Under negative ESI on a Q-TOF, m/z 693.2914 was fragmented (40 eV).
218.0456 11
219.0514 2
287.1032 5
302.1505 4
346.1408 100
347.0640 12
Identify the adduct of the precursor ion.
[2M-H]-
Exact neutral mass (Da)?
347.1481
What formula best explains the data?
C17H21N3O5
Key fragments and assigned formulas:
346.1408 C17H20N3O5-, 302.1505 C16H20N3O3-, 287.1032 C15H15N2O4-, 218.0456 C11H8NO4-
Rings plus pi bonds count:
9
Write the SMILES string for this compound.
CC(=O)NC(C)(C)C(=O)NC1CCc2cc(C(=O)O)ccc2NC1=O
